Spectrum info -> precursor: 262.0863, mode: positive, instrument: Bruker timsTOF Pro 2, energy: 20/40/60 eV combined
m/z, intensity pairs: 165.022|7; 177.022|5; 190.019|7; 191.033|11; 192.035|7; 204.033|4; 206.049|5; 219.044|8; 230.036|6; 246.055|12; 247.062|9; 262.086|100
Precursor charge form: [M+H]+. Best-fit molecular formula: C12H12ClN5. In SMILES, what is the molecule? Cn1ncc(-c2nc3cccc(Cl)c3n2C)c1N.
